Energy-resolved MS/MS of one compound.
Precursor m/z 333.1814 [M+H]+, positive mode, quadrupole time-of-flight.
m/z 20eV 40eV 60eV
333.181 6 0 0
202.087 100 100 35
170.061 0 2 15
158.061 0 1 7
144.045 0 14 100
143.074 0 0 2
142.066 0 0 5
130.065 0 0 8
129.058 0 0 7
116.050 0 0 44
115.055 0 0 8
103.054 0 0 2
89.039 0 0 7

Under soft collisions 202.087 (C12H12NO2+) leads; under hard collisions 144.045 (C9H6NO+) leads.
Major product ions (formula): 202.087 C12H12NO2+, 170.061 C11H8NO+, 144.045 C9H6NO+, 116.050 C8H6N+. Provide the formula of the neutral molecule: C18H24N2O4. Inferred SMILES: c1(C(=O)N2CCOC(COC)C2)cn(CCOC)c2ccccc12. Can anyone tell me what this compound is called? 1-(2-methoxyethyl)-3-[2-(methoxymethyl)morpholine-4-carbonyl]-1H-indole.
